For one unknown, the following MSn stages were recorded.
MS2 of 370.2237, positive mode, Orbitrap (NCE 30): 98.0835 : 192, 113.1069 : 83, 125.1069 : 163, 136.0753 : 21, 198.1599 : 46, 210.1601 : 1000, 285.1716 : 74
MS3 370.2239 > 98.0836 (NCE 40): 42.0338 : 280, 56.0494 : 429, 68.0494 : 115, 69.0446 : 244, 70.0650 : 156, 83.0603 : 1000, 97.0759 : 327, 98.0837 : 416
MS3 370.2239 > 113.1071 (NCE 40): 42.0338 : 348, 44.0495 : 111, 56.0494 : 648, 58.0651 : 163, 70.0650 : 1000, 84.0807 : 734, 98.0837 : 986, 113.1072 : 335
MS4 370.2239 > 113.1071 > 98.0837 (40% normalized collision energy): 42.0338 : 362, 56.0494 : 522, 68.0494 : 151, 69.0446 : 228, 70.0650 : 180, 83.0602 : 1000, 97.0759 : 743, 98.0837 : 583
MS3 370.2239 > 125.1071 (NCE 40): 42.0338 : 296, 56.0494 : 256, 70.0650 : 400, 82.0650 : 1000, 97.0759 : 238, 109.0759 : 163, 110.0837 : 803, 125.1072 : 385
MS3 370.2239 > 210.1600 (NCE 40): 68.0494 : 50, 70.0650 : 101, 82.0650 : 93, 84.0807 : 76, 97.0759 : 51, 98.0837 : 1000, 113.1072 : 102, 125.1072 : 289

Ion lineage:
C20H28N5O2+ -(C15H18N3O2)-> C5H10N2+
C20H28N5O2+ -(C14H15N3O2)-> C6H13N2+ -(CH3)-> C5H10N2+
C20H28N5O2+ -(C13H15N3O2)-> C7H13N2+
C20H28N5O2+ -(C9H8N2O)-> C11H20N3O+
- By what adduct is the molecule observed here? [M+H]+
- What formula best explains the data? C20H27N5O2
- SMILES: CC(C(=O)NC1CC1)N1CCN(CCc2nc(-c3ccccc3)no2)CC1
